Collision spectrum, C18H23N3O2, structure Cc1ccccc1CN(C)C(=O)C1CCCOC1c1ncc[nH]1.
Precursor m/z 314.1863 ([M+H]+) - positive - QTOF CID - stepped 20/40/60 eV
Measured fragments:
high (30-100%)	105.0704 [C8H9+], 179.0818 [C9H11N2O2+], 314.1870 [C18H24N3O2+]
mid (5-30%)	77.0392 [C6H5+], 79.0549 [C6H7+], 103.0547 [C8H7+], 107.0608 [C6H7N2+], 111.0446 [C6H7O2+], 133.0765 [C8H9N2+], 136.1125 [C9H14N+], 161.0713 [C9H9N2O+], 257.1655, 283.1447 [C17H19N2O2+]
low (0-5%)	81.0454 [C4H5N2+], 119.0608 [C7H7N2+], 151.0506 [C7H7N2O2+]
